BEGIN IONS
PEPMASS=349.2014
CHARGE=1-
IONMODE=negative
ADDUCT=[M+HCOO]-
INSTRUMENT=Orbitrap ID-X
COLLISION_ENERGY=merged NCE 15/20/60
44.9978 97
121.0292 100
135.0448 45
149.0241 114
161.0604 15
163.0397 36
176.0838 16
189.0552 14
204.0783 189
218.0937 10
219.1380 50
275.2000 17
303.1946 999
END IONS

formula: C19H28O3
np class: Polyketides > Aromatic polyketides
smiles: CCCCCCCc1c(O)cc(CC=C(C)C)c(O)c1C=O
name: Flavoglaucin
reported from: Aspergillus glaucus, Aspergillus ruber, Aspergillus chevalieri and others
